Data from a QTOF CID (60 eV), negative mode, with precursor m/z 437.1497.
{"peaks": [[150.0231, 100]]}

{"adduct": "[M+HCOO]-", "formula": "C18H24N4O4S", "rdbe": "9", "smiles": "Cc1ccc(S(=O)(=O)N2CCOCC2)cc1C(=O)NCCCn1ccnc1", "name": "N-[3-(1H-imidazol-1-yl)propyl]-2-methyl-5-(morpholine-4-sulfonyl)benzamide"}
